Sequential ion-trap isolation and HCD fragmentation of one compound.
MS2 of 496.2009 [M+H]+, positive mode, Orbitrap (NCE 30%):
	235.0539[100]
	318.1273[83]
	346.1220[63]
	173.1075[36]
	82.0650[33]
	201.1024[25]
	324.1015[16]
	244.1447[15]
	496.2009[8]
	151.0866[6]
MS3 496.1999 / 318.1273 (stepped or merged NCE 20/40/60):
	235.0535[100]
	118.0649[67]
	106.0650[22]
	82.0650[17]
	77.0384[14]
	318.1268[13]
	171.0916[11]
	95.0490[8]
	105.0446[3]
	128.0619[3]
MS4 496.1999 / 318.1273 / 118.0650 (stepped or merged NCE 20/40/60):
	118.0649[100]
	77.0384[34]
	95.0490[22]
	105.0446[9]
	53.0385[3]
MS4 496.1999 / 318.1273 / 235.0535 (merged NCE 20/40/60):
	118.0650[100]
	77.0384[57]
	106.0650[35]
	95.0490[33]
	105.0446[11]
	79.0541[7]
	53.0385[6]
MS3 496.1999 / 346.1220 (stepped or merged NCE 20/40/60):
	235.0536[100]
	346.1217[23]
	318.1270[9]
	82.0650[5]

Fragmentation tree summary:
C25H30N5O4S+, minus C9H10N2O2 gives C16H20N3O2S+, minus C8H12N2O2S gives C8H8N+
C25H30N5O4S+, minus C9H10N2O2 gives C16H20N3O2S+, minus C5H9N gives C11H11N2O2S+
C25H30N5O4S+, minus C8H10N2O gives C17H20N3O3S+
- Neutral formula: C25H29N5O4S
- Candidate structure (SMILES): CC(=O)Nc1ccc(NC(=O)C2CCN(S(=O)(=O)c3c(C)nn(-c4ccccc4)c3C)CC2)cc1
- Name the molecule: 1-[(3,5-DIMETHYL-1-PHENYL-1H-PYRAZOL-4-YL)SULFONYL]-N-(4-ACETAMIDOPHENYL)PIPERIDINE-4-CARBOXAMIDE
